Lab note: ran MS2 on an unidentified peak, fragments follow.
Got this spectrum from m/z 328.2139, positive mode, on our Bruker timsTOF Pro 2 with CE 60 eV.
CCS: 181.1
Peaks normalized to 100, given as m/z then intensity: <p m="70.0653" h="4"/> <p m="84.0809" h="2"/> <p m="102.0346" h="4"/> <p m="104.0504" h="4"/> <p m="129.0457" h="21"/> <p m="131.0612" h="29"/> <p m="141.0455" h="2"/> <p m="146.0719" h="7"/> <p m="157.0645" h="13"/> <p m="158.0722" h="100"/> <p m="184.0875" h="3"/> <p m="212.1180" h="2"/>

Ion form [M+H]+; neutral M computed as 328.2139 - 1.0073 = 327.2066.
Got 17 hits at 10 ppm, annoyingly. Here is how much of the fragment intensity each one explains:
C18H25N5O +2.2 ppm, 99%
C10H29N7O3S +4.2 ppm, 57%
C13H25F4N5 +6.2 ppm, 10%
C11H30N5O4P +9.4 ppm, 6%
On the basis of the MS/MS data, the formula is C18H25N5O (+2.2 ppm; 9 rings and double bonds).
Main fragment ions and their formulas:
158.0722 C9H8N3+, loss of C9H18N2O
146.0719 C8H8N3+, loss of C10H18N2O
131.0612 C8H7N2+, loss of C10H19N3O
129.0457 C8H5N2+, loss of C10H21N3O
70.0653 C4H8N+, loss of C14H18N4O
Fragment-to-structure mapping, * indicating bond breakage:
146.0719 *N(*)c1ncnc2ccccc12
131.0612 *c1ncnc2ccccc12
129.0457 *c1ncnc2ccccc12
Taken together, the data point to CC(C)NC(=O)N(C)C1CCN(c2ncnc3ccccc23)CC1 (C18H25N5O).
